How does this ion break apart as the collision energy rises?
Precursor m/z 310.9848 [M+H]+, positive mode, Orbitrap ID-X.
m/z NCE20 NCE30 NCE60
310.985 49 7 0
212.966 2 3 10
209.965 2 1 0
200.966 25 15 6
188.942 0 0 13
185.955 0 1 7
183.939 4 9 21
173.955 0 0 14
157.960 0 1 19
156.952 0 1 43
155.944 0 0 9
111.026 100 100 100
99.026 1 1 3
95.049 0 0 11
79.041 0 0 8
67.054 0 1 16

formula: C12H11BrN2OS
smiles: O=C(NCCc1cccs1)c1cncc(Br)c1
